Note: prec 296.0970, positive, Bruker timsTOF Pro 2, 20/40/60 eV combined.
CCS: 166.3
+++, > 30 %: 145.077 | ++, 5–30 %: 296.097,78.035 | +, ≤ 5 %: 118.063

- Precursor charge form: [M+H]+
- Which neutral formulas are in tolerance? C15H13N5S (+1.9 ppm), C6H13F4N5O4 (-2.2 ppm), C9H18ClN5O2S (+9.3 ppm); 37 CHNOPSFCl formulas within 10 ppm
- Write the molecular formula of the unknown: C15H13N5S
- What's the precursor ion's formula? C15H14N5S+
- Determine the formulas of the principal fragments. 145.077 C9H9N2+
- In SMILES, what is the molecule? c1ccn2cc(CCNc3ncnc4sccc34)nc2c1
